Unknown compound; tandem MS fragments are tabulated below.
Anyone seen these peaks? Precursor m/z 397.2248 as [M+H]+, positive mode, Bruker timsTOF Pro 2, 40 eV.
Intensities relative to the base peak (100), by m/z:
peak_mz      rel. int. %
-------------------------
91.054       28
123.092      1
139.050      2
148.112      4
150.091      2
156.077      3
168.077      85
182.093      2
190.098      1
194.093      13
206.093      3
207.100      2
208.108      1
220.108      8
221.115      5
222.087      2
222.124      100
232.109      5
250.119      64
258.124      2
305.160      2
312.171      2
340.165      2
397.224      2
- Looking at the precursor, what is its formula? C22H29N4O3+
- Assign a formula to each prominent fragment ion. 250.119 C12H16N3O3+, 222.124 C11H16N3O2+, 168.077 C7H10N3O2+
- The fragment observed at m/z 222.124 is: C11H16N3O2+
- Suggest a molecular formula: C22H28N4O3
- What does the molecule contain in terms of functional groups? amide, methoxy, aniline nitrogen, benzene ring, piperidine, pyrimidine
- Translate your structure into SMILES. O(C)c1cc(OC)nc(N2CCC(C(=O)N(Cc3ccccc3)C3CC3)CC2)n1
